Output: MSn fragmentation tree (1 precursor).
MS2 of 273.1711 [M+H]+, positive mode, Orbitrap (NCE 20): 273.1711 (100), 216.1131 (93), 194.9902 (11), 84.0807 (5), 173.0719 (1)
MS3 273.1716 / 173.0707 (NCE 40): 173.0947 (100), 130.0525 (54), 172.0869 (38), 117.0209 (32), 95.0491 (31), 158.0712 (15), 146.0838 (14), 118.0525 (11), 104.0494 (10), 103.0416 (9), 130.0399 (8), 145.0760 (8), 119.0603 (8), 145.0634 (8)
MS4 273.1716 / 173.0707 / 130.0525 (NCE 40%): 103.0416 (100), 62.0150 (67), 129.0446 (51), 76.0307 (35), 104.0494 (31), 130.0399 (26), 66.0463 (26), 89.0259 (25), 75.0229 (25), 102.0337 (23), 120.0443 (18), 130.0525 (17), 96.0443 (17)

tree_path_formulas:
C15H21N4O+, minus C5H12N2 gives C10H9N2O+, minus C2H3O gives C8H6N2+
formula: C15H20N4O
smiles: COc1ccc2nc(N3CCN(C)CC3)c(C)nc2c1
